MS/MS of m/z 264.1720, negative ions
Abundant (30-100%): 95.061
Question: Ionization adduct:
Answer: [M-H]-
Question: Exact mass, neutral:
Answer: 265.1790
Question: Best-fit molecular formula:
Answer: C14H23N3O2
Question: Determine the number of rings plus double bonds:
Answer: 5
Question: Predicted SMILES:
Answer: CCc1nc(C(=O)NCC2CCOC2C(C)C)c[nH]1
Question: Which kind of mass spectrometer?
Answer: Bruker timsTOF Pro 2
Question: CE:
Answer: 40 eV
Question: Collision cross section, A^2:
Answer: 178.8
